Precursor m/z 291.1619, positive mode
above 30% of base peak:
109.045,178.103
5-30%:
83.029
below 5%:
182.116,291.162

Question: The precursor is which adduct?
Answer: [M+H]+
Question: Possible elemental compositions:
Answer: C15H19FN4O (+1.2 ppm), C15H27FS2 (+2.8 ppm), C18H18N4 (+5.1 ppm), C14H24ClFN2O (-5.2 ppm), C8H16F2N10 (+6.5 ppm); 17 CHNOPSFCl formulas within 10 ppm
Question: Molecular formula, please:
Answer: C15H19FN4O
Question: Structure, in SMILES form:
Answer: CN(C)c1noc(CN(Cc2ccccc2F)C2CC2)n1
Question: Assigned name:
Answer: 5-({cyclopropyl[(2-fluorophenyl)methyl]amino}methyl)-N,N-dimethyl-1,2,4-oxadiazol-3-amine
Question: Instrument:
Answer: Bruker timsTOF Pro 2
Question: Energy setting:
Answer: 20/40/60 eV combined
Question: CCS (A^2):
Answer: 162.8
